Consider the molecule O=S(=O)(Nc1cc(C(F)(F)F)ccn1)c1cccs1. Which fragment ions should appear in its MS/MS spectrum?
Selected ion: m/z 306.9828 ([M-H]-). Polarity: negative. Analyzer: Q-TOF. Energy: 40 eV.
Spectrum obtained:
intense (above 30% of base peak): 159.0180	183.0017	223.0145	243.0204	306.9840. moderate (5-30%): 77.9660	82.9969	96.9991	100.0067	140.0213	173.0163	203.0084	209.0330	216.0090. faint (below 5%): 122.0066	122.0095	196.0034	211.0491	222.0053.
Ion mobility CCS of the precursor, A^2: 156.5
